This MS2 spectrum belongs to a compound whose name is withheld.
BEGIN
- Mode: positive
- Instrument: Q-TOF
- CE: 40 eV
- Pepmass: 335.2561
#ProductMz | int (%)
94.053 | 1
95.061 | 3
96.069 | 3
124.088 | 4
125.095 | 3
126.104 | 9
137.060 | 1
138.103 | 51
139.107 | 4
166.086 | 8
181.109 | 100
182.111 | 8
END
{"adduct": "[M+H]+", "neutral_mass": "334.2481", "precursor_ion": "C17H31N6O+", "fragments": "181.109 C8H13N4O+; 166.086 C7H10N4O+; 138.103 C7H12N3+; 126.104 C6H12N3+; 124.088 C6H10N3+", "formula": "C17H30N6O", "rdbe": "6", "groups": "tertiary amine; aniline nitrogen; urea; imidazole", "smiles": "CC1CN(C(=O)NCc2cnc(N(C)C)n2C)CCN(C2CC2)C1"}
